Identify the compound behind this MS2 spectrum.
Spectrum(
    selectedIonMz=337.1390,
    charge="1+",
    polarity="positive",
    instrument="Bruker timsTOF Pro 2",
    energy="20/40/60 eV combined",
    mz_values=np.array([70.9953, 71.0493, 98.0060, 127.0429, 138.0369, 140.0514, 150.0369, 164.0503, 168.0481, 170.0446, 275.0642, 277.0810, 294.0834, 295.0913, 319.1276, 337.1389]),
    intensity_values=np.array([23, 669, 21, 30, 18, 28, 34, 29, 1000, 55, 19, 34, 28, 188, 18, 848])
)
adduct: [M+H]+
formula: C17H21FN2O2S
smiles: CC(C)Oc1ccc(F)cc1NCc1csc(C2CCCO2)n1
